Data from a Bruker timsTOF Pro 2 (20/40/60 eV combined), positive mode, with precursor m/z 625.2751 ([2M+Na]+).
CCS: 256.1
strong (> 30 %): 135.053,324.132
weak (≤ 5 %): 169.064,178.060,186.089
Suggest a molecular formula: C16H19N3O3
Composition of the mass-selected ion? C32H38N6NaO6+
For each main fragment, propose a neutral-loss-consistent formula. 324.132 C16H19N3NaO3+; 186.089 C10H13NNaO+; 178.060 C8H8N3O2+; 135.053 C5H8N2NaO+
Translate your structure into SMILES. Cc1oc(NC(=O)NC2(CO)CCc3ccccc32)nc1C
